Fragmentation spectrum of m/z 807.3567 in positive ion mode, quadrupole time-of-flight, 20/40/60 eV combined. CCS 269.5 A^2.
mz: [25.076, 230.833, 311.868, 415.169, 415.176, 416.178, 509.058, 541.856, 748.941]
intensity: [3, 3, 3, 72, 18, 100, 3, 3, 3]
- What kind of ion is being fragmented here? [2M+Na]+
- What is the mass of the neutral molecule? 392.1824
- Elemental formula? C20H23F3N4O
